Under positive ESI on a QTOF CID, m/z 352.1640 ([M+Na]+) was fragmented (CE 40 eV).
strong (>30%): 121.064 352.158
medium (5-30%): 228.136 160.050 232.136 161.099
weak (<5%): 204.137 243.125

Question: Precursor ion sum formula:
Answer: C18H23N3NaO3+
Question: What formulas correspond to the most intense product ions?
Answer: 232.136 C14H18NO2+, 161.099 C11H13O+, 160.050 C8H6N3O+, 121.064 C8H9O+
Question: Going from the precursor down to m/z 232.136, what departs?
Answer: C4H5N2NaO
Question: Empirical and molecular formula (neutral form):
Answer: C18H23N3O3
Question: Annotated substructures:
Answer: methoxy; urea; benzene ring
Question: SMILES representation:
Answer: COc1ccc(C2CCCCCN2C(=O)Nc2cc(C)on2)cc1
Question: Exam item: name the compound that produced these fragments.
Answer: 2-(4-methoxyphenyl)-N-(5-methyl-1,2-oxazol-3-yl)azepane-1-carboxamide
